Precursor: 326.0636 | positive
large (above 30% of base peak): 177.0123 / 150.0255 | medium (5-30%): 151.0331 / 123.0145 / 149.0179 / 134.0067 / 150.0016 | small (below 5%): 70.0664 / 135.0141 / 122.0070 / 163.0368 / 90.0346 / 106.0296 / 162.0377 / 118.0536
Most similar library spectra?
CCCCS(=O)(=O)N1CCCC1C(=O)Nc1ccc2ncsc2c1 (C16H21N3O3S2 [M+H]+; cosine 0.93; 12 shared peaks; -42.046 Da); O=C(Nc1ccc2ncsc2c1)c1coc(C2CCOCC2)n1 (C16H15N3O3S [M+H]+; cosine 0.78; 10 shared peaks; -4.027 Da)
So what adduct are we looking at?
[M+H]+
Candidate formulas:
C13H12F5NOS (+1.1 ppm), C13H15N3O3S2 (+2.6 ppm), C12H10F2N5O2P (+7.1 ppm); 83 CHNOPSFCl formulas within 10 ppm
Give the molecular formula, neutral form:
C13H15N3O3S2
Tentative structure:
CS(=O)(=O)N1CCCC1C(=O)Nc1ccc2ncsc2c1
Instrument:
Bruker timsTOF Pro 2
Energy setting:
60 eV
CCS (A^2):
177.0
